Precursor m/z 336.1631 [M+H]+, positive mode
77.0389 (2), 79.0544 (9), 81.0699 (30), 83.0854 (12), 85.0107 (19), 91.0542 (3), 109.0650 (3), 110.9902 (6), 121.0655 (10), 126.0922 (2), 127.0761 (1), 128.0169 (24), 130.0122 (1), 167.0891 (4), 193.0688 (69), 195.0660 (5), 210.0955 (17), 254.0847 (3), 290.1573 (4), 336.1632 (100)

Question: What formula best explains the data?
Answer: C18H25NO3S
Question: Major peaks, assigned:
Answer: 210.0955 C11H16NOS+, 193.0688 C11H13OS+, 128.0169 C5H6NOS+, 85.0107 C4H5S+, 81.0699 C6H9+
Question: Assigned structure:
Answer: O=C(NC1CCC(C(=O)O)CC1)c1csc(C2CCCCC2)c1
Question: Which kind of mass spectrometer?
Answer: Bruker timsTOF Pro 2
Question: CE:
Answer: stepped 20/40/60 eV
Question: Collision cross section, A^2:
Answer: 193.0
